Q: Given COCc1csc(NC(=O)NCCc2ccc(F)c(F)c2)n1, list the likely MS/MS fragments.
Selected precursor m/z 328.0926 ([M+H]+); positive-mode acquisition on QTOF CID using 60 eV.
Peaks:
picco 68.9798: 20 C3HS+
picco 69.0455: 206 C3H5N2+
picco 70.9957: 838
picco 75.0237: 28
picco 86.0064: 348 C3H4NS+
picco 91.0548: 39 C7H7+
picco 101.0395: 139
picco 113.0171: 999 C4H5N2S+
picco 121.0453: 72 C8H6F+
picco 138.9970: 37
picco 141.0518: 134 C8H7F2+
